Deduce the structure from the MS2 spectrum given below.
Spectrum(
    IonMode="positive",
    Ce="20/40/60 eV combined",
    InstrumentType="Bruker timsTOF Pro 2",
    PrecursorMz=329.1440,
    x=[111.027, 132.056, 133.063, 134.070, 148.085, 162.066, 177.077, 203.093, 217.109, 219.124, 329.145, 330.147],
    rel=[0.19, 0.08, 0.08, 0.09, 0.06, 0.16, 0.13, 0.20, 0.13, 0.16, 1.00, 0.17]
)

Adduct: [M+H]+
Formula: C17H20N4OS
Groups: amide; pyridine; thiophene
Smiles: Cc1ccsc1CN(C(=O)c1ccc2nnc(C)n2c1)C(C)C
